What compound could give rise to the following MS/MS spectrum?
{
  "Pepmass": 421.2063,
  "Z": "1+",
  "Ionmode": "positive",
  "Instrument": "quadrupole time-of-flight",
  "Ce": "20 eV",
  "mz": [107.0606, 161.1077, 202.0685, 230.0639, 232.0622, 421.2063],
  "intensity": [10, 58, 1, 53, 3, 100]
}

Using [M+H]+, the arithmetic 421.2063 - 1.0073 gives 420.1990 Da for M.
Formula: C24H28N4OS, +1.5 ppm, RDBE 13 (one of 130 candidates at 10 ppm).
MS2 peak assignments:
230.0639 C13H12NOS+, loss of C11H17N3
161.1077 C10H13N2+, loss of C14H16N2OS
107.0606 C6H7N2+, loss of C18H22N2OS
Which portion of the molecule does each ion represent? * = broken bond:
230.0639 *C(=O)c1sc(-c2ccc(C)cc2C)nc1C
161.1077 *C1CCN(c2ccccn2)CC1
Best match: Cc1ccc(-c2nc(C)c(C(=O)N(C)C3CCN(c4ccccn4)CC3)s2)c(C)c1 [C24H28N4OS]
